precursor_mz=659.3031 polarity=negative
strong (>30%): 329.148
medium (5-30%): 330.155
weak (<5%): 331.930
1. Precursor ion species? [2M-H]-
2. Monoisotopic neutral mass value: 330.1555
3. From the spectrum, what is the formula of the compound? C16H21F3N2O2
4. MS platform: Bruker timsTOF Pro 2
5. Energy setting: 20/40/60 eV combined
6. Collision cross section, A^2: 250.8
